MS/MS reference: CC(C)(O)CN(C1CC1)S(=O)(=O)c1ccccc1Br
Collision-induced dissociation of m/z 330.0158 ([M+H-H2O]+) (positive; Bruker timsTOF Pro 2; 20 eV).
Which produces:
68.051 / 2 "C4H6N+",
79.056 / 3 "C6H7+",
82.066 / 81 "C5H8N+",
96.081 / 17 "C6H10N+",
108.081 / 13 "C7H10N+",
110.097 / 50 "C7H12N+",
111.105 / 100 "C7H13N+",
126.092 / 3 "C7H12NO+",
152.055 / 2 "C8H10NS+",
154.950 / 12 "C6H4Br+",
202.917 / 25 "C6H4BrOS+",
218.912 / 26 "C6H4BrO2S+",
220.926 / 4 "C6H6BrO2S+",
275.970 / 3 "C9H11BrNO2S+",
330.016 / 27 "C13H17BrNO2S+"
